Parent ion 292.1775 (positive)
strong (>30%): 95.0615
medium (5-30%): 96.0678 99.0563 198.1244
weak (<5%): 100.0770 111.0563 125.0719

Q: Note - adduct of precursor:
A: [M+H]+
Q: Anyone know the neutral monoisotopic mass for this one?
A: 291.1695
Q: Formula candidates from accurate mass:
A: C14H21N5O2 (+2.4 ppm), C12H26N3O3P (-3.3 ppm), C13H26ClN3O2 (-3.9 ppm), C9H21F4N5O (+6.9 ppm); 9 CHNOPSFCl formulas within 10 ppm
Q: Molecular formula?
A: C14H21N5O2
Q: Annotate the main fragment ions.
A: 198.1244 C9H16N3O2+; 111.0563 C5H7N2O+; 100.0770 C5H10NO+; 99.0563 C4H7N2O+; 95.0615 C5H7N2+
Q: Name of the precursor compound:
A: (3S,4S)-N-methyl-N-[(4-methyl-1H-pyrazol-3-yl)methyl]-4-[(1-methyl-1H-pyrazol-4-yl)oxy]oxolan-3-amine
Q: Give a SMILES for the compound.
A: c1c(OC2COCC2N(C)Cc2n[nH]cc2C)cnn1C
Q: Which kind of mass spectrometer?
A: Bruker timsTOF Pro 2
Q: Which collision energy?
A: 40 eV
Q: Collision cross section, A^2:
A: 169.4
